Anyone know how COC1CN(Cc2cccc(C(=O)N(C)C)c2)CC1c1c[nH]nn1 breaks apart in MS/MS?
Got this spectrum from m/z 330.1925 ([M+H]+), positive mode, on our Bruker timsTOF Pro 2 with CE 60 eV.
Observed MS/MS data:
abundant: 91.0544 [C7H7+] / 119.0493 [C8H7O+]
less abundant: 65.0387 [C5H5+]
low abundance: 80.0496 [C5H6N+] / 90.0466 [C7H6+]
Collision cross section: 177.4
